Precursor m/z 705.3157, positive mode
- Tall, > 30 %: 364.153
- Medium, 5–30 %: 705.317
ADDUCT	[2M+Na]+
NEUTRAL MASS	341.1627
FORMULA	C20H23NO4
INSTRUMENT	Bruker timsTOF Pro 2
COLLISION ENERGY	20 eV
CCS	270.8
